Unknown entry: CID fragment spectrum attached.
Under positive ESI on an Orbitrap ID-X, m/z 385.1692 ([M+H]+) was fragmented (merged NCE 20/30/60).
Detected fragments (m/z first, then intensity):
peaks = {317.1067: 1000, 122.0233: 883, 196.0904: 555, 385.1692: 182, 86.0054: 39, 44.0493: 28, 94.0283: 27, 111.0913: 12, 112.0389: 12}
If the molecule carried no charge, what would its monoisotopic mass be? 384.1620. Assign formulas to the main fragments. 317.1067 C15H17N4O2S+, 196.0904 C9H14N3S+, 122.0233 C6H4NO2+, 86.0054 C3H4NS+. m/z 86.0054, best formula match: C3H4NS+. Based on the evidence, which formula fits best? C20H24N4O2S. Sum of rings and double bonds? 11. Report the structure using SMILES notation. O=C(c1ccc(OC2CCCC2)nc1)N1CC2CN(c3nccs3)CC2C1.
